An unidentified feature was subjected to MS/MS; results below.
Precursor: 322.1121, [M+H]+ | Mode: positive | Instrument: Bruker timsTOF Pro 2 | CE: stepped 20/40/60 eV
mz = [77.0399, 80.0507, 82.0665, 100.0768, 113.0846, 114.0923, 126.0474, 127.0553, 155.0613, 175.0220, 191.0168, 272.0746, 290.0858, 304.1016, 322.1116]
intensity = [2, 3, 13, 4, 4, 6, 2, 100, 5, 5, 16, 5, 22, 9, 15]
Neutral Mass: 321.1035
Precursor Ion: C16H20NO4S+
Fragments: 290.0858 C15H16NO3S+; 191.0168 C10H7O2S+; 127.0553 C10H7+
Neutral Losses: CH4O (methanol) to 290.0858
Formula: C16H19NO4S
Rdbe: 8
Groups: alcohol; methoxy; sulfonamide; benzene ring; pyrrolidine
Smiles: COC1CC(CO)N(S(=O)(=O)c2ccc3ccccc3c2)C1
